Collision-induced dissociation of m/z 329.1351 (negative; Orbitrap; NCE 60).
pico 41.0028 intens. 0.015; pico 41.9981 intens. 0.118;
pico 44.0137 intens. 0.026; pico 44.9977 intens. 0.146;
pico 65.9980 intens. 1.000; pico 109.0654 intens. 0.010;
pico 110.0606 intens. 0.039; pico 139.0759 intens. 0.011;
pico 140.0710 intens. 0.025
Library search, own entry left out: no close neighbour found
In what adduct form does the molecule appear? [M+HCOO]-
Candidate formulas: C13H20N2O5 (-1.1 ppm), C16H25ClS (+1.2 ppm), C8H21ClN6O3 (+1.9 ppm); 10 CHNOPSFCl formulas within 5 ppm
Which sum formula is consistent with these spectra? C13H20N2O5
Does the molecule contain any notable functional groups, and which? amide; alcohol; methoxy
Connectivity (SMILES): COc1cc(C(=O)NC(CCO)C2CCOCC2)on1
Record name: N-[3-hydroxy-1-(oxan-4-yl)propyl]-3-methoxy-1,2-oxazole-5-carboxamide
